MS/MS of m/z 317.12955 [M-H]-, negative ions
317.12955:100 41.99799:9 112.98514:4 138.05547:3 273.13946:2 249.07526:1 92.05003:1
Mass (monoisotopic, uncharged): 318.1368
Candidate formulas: C20H18N2O2 (0.0 ppm), C10H24F2N4OS2 (+2.7 ppm), C8H21F2N6O3P (-3.9 ppm); 22 CHNOPSFCl formulas within 5 ppm
Neutral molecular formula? C20H18N2O2
Can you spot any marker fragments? 41.99799 = cyanate
Proposed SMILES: c12c(noc1NC(=O)c1ccc(-c3ccccc3)cc1)CCCC2
Which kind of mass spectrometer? Orbitrap ID-X
CE: NCE 20
